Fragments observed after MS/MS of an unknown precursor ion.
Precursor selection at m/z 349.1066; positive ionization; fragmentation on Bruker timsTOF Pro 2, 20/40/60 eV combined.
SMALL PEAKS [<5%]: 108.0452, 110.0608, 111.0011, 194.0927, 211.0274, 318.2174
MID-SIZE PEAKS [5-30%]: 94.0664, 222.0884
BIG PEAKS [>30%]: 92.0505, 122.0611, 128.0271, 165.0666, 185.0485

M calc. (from [M+H]+): 349.1066 - 1.0073 = 348.0993 Da
Against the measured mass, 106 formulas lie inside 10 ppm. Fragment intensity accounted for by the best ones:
C11H14F2N6O5 -0.1 ppm, 100%
C16H17ClN4O3 +1.2 ppm, 100%
C15H17N4O4P +1.7 ppm, 100%
C14H16N6O3S -3.3 ppm, 100%
Coverage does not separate C16H17ClN4O3 from C11H14F2N6O5; the formula is C16H17ClN4O3 (+1.2 ppm, RDBE 10).
Consistent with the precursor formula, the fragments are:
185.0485 C8H10ClN2O+, loss of C8H8N2O2
165.0666 C8H9N2O2+, loss of C8H9ClN2O
128.0271 C6H7ClN+, loss of C10H11N3O3
122.0611 C7H8NO+, loss of C9H10ClN3O2
92.0505 C6H6N+, loss of C10H12ClN3O3
This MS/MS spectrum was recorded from COc1ncccc1CNC(=O)NCC(=O)Nc1ccc(Cl)cc1, which has the formula C16H17ClN4O3.
